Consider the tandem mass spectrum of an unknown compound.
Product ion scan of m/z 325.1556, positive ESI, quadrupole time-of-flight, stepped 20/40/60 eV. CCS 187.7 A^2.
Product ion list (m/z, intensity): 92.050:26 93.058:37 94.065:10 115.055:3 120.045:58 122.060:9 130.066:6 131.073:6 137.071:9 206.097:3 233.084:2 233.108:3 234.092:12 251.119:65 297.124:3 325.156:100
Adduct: [M+H]+
Neutral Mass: 324.1474
Formula: C19H20N2O3
Smiles: CCOC(=O)C1(NC(=O)c2ccc(C)nc2)Cc2ccccc2C1
Name: ethyl 2-(6-methylpyridine-3-amido)-2,3-dihydro-1H-indene-2-carboxylate
